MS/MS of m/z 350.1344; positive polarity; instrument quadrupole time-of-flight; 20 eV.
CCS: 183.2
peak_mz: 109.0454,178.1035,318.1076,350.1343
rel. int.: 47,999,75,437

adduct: [M+H]+
neutral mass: 349.1260
formula: C17H20FN3O2S
fragments: 318.1076 C16H17FN3OS+; 178.1035 C11H13FN+; 109.0454 C7H6F+
rdbe: 9
smiles: COCc1csc(NC(=O)C2CCCN2Cc2ccc(F)cc2)n1
name: 1-[(4-fluorophenyl)methyl]-N-[4-(methoxymethyl)-1,3-thiazol-2-yl]pyrrolidine-2-carboxamide
